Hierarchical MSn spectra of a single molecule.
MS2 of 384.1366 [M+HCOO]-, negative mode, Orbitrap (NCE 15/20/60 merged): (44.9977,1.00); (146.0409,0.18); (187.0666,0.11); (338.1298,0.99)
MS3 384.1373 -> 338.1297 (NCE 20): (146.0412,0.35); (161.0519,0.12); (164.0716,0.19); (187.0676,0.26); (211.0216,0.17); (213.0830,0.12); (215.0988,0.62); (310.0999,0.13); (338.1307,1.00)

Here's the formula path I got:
C20H19FN3O4- -(CH2O2)-> C19H17FN3O2-
Question: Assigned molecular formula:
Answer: C19H18FN3O2
Question: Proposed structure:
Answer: O=C(NCc1ccco1)C1CCCN1c1ccnc2c(F)cccc12
